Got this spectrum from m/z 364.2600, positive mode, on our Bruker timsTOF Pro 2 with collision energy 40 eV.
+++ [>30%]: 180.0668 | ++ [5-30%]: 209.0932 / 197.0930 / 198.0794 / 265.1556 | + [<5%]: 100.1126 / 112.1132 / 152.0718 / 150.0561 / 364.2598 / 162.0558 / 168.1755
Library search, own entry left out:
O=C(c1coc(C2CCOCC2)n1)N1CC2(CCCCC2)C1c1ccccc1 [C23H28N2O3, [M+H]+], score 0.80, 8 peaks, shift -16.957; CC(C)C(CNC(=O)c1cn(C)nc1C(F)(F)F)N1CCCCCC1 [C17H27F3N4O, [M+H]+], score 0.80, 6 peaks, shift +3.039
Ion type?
[M+H]+
Mass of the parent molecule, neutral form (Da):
363.2522
Formulas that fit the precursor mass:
C20H33N3O3 (+1.5 ppm), C17H34FN3O4 (-1.7 ppm), C13H30FN9O2 (+5.7 ppm); 17 CHNOPSFCl formulas within 10 ppm
What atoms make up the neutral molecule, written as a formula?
C20H33N3O3
Which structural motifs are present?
amide; tertiary amine; piperidine
SMILES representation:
CC1CCN(C(CNC(=O)c2coc(C3CCOCC3)n2)C(C)C)CC1
